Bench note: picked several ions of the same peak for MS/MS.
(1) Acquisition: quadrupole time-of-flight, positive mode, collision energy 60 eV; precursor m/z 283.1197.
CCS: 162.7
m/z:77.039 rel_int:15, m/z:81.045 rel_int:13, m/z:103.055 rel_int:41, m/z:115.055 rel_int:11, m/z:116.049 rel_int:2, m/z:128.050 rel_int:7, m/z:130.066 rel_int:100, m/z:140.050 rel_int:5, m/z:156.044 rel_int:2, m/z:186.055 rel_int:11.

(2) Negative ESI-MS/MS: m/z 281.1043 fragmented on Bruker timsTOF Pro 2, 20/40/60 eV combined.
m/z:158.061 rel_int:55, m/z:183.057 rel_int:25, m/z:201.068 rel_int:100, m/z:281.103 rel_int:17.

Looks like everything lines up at 282.1124 from 283.1197 as [M+H]+, 282.1116 from 281.1043 as [M-H]- neutral.
- Anyone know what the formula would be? C15H14N4O2
- Interpreted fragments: from the [M+H]+ precursor, 186.055 C11H8NO2+, 130.066 C9H8N+, 128.050 C9H6N+, 81.045 C4H5N2+, 77.039 C6H5+
- Molecular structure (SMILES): Cc1c(C(=O)NCc2ncc[nH]2)c(O)nc2ccccc12
